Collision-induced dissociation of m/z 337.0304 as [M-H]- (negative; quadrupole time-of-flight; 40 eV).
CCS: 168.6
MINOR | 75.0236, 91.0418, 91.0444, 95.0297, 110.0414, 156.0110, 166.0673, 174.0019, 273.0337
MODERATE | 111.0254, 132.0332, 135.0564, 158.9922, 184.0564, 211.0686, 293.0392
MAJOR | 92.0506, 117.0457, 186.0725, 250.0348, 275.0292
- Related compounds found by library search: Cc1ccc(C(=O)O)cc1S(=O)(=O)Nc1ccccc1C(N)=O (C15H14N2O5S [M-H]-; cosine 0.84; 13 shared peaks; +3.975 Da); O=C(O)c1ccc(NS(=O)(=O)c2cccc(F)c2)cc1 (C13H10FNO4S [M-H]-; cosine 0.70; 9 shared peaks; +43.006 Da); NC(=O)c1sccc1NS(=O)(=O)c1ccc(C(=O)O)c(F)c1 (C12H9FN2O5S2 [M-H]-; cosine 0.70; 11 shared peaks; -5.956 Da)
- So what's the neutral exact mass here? 338.0373
- Which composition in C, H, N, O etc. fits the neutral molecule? C14H11FN2O5S
- Which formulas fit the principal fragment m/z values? 293.0392 C13H10FN2O3S-, 275.0292 C13H8FN2O2S-, 250.0348 C12H9FNO2S-, 158.9922 C6H4FO2S-, 135.0564 C7H7N2O-, 117.0457 C7H5N2-, 111.0254 C6H4FO-, 92.0506 C6H6N-
- Functional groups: carboxylic acid, amide, aniline nitrogen, sulfonamide, benzene ring, aryl fluoride
- Propose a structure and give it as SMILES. NC(=O)c1ccccc1NS(=O)(=O)c1ccc(C(=O)O)c(F)c1
- What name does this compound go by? 4-[(2-carbamoylphenyl)sulfamoyl]-2-fluorobenzoic acid
